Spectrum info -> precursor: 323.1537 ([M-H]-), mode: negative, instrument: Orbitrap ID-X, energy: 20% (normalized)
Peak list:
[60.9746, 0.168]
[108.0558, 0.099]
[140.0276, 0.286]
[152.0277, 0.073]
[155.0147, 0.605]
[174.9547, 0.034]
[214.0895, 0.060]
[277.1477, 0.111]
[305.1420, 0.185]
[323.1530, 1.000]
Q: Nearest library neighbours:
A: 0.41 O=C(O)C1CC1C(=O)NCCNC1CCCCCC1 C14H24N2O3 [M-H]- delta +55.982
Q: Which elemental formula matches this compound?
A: C15H24N4O2S
Q: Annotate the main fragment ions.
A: 305.1420 C15H21N4OS-; 277.1477 C14H21N4S-; 140.0276 C5H6N3S-; 108.0558 C5H6N3-; 60.9746 CHOS-
Q: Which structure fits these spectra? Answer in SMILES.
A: CC1CCCC(NC(=O)C[S+]([O-])c2n[nH]c(C3CC3)n2)C1C
Q: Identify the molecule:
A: 2-[(5-cyclopropyl-1H-1,2,4-triazol-3-yl)sulfinyl]-N-(2,3-dimethylcyclohexyl)acetamide
